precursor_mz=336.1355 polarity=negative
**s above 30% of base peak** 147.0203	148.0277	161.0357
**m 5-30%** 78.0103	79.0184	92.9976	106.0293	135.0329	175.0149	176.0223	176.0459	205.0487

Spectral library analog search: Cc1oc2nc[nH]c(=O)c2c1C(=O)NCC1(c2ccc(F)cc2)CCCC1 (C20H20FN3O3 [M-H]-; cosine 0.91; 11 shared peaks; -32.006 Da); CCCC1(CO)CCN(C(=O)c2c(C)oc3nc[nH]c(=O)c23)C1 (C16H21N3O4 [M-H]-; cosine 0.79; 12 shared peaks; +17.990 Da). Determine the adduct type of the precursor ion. [M-H]-. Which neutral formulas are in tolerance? C19H19N3O3 (+0.4 ppm), C9H17F2N9O3 (+1.6 ppm), C14H22F3N3OS (-2.3 ppm), C10H24N7O2PS (-6.5 ppm), C17H16FN7 (-7.0 ppm); 51 CHNOPSFCl formulas within 10 ppm. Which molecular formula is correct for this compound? C19H19N3O3. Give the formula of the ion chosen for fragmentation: C19H18N3O3-. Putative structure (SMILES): Cc1oc2nc[nH]c(=O)c2c1C(=O)NCC1CCCc2ccccc21. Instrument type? Bruker timsTOF Pro 2. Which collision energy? 60 eV. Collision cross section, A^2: 183.2.
